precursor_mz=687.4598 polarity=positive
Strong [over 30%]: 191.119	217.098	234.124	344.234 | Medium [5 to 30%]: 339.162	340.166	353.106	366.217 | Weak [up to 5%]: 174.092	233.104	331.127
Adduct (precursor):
[2M+H]+
Give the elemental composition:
C20H29N3O2
Propose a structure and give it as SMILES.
C1(NC(=O)N2CCc3c(cccc3NC(C)=O)C2)CCCCCCC1
Which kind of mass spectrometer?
Bruker timsTOF Pro 2
Energy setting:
40 eV
CCS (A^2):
261.1
